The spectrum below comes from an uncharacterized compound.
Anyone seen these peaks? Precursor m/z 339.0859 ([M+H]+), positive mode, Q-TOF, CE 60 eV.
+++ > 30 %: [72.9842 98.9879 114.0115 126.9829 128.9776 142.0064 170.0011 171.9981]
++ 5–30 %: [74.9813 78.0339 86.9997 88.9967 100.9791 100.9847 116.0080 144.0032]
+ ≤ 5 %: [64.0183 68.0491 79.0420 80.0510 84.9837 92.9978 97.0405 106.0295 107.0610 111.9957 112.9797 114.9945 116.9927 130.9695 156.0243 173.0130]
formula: C14H15ClN4O4
smiles: COc1ncc(C(=O)NC2COCC2Oc2cn[nH]c2)cc1Cl
